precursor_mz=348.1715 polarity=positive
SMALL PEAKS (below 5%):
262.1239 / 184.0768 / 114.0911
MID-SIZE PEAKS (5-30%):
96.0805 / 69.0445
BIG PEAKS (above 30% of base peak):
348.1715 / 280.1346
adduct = [M+H]+
formula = C18H22FN3O3
rdbe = 9
smiles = O=C(CCOc1ccccc1F)NC1CC(Cn2ccnc2)CC1O
instrument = Orbitrap ID-X
collision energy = 20% (normalized)
